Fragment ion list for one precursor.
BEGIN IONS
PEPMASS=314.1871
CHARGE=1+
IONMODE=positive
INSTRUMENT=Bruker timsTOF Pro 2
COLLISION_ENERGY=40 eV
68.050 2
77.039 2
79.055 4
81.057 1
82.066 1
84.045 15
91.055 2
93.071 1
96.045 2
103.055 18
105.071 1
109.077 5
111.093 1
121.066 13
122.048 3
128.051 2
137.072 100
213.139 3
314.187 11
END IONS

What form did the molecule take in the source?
[M+H]+
Identify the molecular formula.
C18H23N3O2
Connectivity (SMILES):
C(=O)(c1c(C)nn(C)c1C)N1CC(C)OC(c2ccccc2)C1
